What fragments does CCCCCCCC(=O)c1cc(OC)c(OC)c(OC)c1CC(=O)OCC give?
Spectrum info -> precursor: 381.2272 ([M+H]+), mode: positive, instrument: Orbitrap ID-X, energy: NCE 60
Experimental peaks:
307.1914:58[C18H27O4+] 209.0815:999[C11H13O4+] 195.1020:94[C11H15O3+] 193.0500:192[C10H9O4+] 181.0865:62[C10H13O3+] 175.0759:94[C11H11O2+] 166.0628:473[C9H10O3+] 165.0551:78[C9H9O3+] 162.0679:43[C10H10O2+] 153.0913:77[C9H13O2+] 138.0678:43[C8H10O2+] 136.0522:86[C8H8O2+] 121.0650:61[C8H9O+] 91.0544:46[C7H7+] 57.0700:100[C4H9+] 55.0544:224[C4H7+]
